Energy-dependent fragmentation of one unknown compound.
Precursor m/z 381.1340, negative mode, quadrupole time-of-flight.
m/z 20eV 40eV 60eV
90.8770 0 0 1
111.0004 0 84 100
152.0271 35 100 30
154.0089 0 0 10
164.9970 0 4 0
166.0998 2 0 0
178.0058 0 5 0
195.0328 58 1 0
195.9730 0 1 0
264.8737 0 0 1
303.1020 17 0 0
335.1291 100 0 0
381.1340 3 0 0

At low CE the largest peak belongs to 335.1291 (C16H20ClN4O2-); by high CE, 111.0004 (C6H4Cl-) is largest.
Q: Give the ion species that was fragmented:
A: [M+HCOO]-
Q: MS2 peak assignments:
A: 335.1291 C16H20ClN4O2-, 303.1020 C15H16ClN4O-, 195.0328 C9H8ClN2O-, 152.0271 C8H7ClN-, 111.0004 C6H4Cl-
Q: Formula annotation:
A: C16H21ClN4O2
Q: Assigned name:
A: 1-[1-(4-chlorophenyl)-2-methoxyethyl]-3-[2-(1-methyl-1H-pyrazol-5-yl)ethyl]urea
Q: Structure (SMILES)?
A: COCC(NC(=O)NCCc1ccnn1C)c1ccc(Cl)cc1
